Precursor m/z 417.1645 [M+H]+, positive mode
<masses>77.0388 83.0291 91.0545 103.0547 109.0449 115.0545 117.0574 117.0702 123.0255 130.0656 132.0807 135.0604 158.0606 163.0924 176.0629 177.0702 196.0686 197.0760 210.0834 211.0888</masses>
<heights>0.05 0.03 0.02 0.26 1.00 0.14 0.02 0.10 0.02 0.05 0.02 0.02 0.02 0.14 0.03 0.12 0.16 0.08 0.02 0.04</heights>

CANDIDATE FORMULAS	C22H25FN2O3S (+0.6 ppm), C33H20 (+1.7 ppm), C16H27ClF6O3 (+4.6 ppm), C14H27Cl2F5N4 (+9.4 ppm); 169 CHNOPSFCl formulas within 10 ppm
FORMULA	C22H25FN2O3S
DIAGNOSTIC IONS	109.0449 = fluorobenzyl, 77.0388 = phenyl
SMILES	c1cccc(F)c1C1(C(=O)N2CCc3c(cccc3S(=O)(=O)NC)C2)CCCC1
NAME	2-[1-(2-fluorophenyl)cyclopentanecarbonyl]-N-methyl-1,2,3,4-tetrahydroisoquinoline-5-sulfonamide
INSTRUMENT	Bruker timsTOF Pro 2
COLLISION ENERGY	60 eV
CCS	192.1
